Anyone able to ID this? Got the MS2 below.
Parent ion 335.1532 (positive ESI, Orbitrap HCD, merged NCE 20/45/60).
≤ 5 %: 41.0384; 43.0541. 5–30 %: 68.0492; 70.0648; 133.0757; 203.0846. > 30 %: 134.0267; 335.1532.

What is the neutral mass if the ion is [M+H]+? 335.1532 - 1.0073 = 334.1459 Da.
Elemental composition C16H22N4O2S (-1.3 ppm, RDBE 8), picked from 26 formulas within 5 ppm.
Working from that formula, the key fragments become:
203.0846 C8H15N2O2S+, loss of C8H8N2
134.0267 C4H8NO2S+, loss of C12H15N3
133.0757 C8H9N2+, loss of C8H14N2O2S
70.0648 C4H8N+, loss of C12H15N3O2S; pyrrolinium (proline/pyrrolidine immonium)
68.0492 C4H6N+, loss of C12H17N3O2S
Substructure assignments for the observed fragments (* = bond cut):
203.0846 *C1CCN(S(=O)(=O)N2CCCC2)C1
134.0267 *S(=O)(=O)N1CCCC1
133.0757 *n1c(C)nc2ccccc21
70.0648 *N1CCCC1
The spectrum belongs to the C16H22N4O2S compound Cc1nc2ccccc2n1C1CCN(S(=O)(=O)N2CCCC2)C1.
